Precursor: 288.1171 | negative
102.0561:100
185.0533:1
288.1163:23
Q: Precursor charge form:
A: [M-H]-
Q: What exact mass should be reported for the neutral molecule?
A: 289.1238
Q: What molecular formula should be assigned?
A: C12H17F2N3O3
Q: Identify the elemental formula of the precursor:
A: C12H16F2N3O3-
Q: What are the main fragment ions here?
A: 102.0561 C4H8NO2-
Q: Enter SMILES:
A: Cc1nn(C(F)F)c(C)c1CC(=O)NC(C)(C)C(=O)O
Q: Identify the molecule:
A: 2-{2-[1-(difluoromethyl)-3,5-dimethyl-1H-pyrazol-4-yl]acetamido}-2-methylpropanoic acid
Q: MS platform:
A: Bruker timsTOF Pro 2
Q: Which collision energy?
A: stepped 20/40/60 eV
Q: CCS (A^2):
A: 168.1
